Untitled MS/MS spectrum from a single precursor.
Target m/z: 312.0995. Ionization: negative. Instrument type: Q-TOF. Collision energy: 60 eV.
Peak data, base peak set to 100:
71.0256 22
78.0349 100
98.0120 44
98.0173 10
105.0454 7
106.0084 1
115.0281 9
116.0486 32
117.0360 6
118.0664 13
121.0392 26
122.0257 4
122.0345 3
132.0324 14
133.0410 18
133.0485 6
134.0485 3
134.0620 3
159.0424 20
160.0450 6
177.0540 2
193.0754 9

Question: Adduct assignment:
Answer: [M-H]-
Question: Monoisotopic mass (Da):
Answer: 313.1063
Question: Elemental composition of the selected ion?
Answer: C16H14N3O4-
Question: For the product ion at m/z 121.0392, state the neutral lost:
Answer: C10H9NO3
Question: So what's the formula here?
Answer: C16H15N3O4
Question: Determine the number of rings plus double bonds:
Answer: 11
Question: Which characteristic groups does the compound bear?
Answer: carboxylic acid, amide, benzene ring, pyridine
Question: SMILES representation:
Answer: NC(=O)C(Cc1ccccc1)NC(=O)c1ccnc(C(=O)O)c1
Question: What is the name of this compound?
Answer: 4-[(1-carbamoyl-2-phenylethyl)carbamoyl]pyridine-2-carboxylic acid
